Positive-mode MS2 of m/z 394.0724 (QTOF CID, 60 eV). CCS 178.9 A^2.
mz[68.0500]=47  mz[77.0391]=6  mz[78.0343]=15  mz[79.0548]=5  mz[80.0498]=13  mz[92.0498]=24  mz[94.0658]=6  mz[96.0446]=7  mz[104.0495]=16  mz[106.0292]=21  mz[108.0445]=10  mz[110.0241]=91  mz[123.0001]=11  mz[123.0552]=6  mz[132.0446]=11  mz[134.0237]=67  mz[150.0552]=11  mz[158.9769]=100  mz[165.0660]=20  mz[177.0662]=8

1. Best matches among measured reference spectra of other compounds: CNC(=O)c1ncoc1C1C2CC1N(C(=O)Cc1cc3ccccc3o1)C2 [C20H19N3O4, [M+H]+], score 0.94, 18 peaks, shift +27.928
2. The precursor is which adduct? [M+H]+
3. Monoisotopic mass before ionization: 393.0647
4. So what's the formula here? C18H17Cl2N3O3
5. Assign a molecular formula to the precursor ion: C18H18Cl2N3O3+
6. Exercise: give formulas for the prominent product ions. 158.9769 C7H5Cl2+, 134.0237 C7H4NO2+, 110.0241 C5H4NO2+, 92.0498 C6H6N+, 68.0500 C4H6N+
7. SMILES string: c1(Cl)cc(Cl)ccc1CC(=O)N1CC2CC1C2c1ocnc1C(=O)NC
